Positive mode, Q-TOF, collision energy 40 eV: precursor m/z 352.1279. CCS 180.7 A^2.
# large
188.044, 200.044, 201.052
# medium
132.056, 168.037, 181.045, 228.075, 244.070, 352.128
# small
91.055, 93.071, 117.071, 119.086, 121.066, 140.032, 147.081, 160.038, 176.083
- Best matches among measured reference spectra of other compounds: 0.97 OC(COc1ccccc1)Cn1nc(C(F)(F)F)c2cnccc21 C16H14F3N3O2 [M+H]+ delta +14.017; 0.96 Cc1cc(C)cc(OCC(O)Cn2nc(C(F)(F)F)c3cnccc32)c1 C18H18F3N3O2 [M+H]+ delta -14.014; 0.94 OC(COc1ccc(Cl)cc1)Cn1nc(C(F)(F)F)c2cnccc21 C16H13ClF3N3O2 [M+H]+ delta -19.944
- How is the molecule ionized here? [M+H]+
- Calculate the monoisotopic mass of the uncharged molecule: 351.1195
- Formula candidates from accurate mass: C14H17F4N3O3 (+0.1 ppm), C19H20ClF2NO (+1.4 ppm), C17H16F3N3O2 (+3.3 ppm), C19H23ClFNS (-5.0 ppm), C14H20ClF6N (+5.1 ppm); 77 CHNOPSFCl formulas within 10 ppm
- What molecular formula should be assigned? C17H16F3N3O2
- Key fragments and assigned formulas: 244.070 C10H9F3N3O+; 228.075 C10H9F3N3+; 200.044 C8H5F3N3+; 188.044 C7H5F3N3+
- Output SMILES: c1ccc(OCC(O)Cn2nc(C(F)(F)F)c3cnccc32)cc1C
